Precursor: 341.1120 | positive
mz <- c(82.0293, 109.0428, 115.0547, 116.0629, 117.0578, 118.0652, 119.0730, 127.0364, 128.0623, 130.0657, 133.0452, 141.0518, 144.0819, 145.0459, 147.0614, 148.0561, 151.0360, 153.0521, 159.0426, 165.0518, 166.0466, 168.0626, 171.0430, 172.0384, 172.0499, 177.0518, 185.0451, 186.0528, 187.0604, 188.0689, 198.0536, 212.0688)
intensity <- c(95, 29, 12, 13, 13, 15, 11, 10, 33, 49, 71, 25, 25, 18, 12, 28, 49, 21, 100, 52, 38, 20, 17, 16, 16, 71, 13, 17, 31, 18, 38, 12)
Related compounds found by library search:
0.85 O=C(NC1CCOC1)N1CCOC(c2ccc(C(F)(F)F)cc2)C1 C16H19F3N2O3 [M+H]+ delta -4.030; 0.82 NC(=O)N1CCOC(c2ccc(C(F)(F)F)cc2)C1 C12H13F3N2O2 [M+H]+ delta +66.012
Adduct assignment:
[M+H]+
Monoisotopic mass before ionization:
340.1035
Which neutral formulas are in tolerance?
C12H17N6O4P (-0.5 ppm), C16H15F3N2O3 (+3.7 ppm), C13H16N4O7 (+8.3 ppm), C17H21ClO5 (-8.9 ppm); 86 CHNOPSFCl formulas within 10 ppm
What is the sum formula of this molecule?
C16H15F3N2O3
Please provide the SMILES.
c1cc(C(F)(F)F)ccc1C1CN(C(=O)Cc2ccon2)CCO1
Instrument:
Bruker timsTOF Pro 2
Which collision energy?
60 eV
Collision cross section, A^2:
177.2
